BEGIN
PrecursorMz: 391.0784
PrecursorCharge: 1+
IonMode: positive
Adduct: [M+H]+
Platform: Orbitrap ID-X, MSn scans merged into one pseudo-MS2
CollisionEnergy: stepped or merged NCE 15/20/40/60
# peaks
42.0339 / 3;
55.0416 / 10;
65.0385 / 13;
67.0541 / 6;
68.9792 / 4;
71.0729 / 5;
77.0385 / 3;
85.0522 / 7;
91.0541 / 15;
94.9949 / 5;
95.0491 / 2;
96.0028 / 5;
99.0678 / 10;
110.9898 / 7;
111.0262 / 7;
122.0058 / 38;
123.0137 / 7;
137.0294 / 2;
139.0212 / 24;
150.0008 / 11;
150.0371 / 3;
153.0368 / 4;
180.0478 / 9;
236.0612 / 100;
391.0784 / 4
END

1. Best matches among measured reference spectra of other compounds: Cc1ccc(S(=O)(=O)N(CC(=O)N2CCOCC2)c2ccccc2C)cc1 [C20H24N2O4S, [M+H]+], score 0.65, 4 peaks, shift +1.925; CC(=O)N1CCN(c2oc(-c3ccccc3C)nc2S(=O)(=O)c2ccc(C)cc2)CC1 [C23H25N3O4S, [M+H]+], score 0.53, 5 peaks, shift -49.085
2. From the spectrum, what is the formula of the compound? C18H18N2O4S2
3. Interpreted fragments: 236.0612 C11H12N2O2S+, 139.0212 C7H7OS+, 122.0058 C6H4NS+
4. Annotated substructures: sulfone, benzene ring, morpholine, thiophene
5. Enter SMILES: Cc1ccc(S(=O)(=O)c2nc(-c3cccs3)oc2N2CCOCC2)cc1
